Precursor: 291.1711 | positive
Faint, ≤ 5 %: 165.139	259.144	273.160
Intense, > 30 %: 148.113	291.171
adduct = [M+H]+
neutral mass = 290.1630
candidate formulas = C16H22N2O3 (+2.7 ppm), C10H23N6O2P (+6.2 ppm), C16H22F4 (-6.7 ppm), C11H22F4N2O2 (+7.2 ppm); 15 CHNOPSFCl formulas within 10 ppm
formula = C16H22N2O3
fragments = 148.113 C10H14N+
name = methyl 2-{[2-methyl-1-(3-methylpyridin-2-yl)propyl]carbamoyl}cyclopropane-1-carboxylate
smiles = COC(=O)C1CC1C(=O)NC(c1ncccc1C)C(C)C
instrument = Bruker timsTOF Pro 2
collision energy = 20 eV
